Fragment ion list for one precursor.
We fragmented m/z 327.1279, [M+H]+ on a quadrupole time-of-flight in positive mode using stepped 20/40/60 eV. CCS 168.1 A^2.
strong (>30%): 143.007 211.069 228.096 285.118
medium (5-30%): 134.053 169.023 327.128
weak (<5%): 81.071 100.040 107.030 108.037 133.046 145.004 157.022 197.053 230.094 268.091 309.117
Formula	C16H20ClFN2O2
Groups	amide, benzene ring, aryl fluoride, aryl chloride
Smiles	CC(=O)NCC(=O)NCC1(c2cccc(Cl)c2F)CCCC1
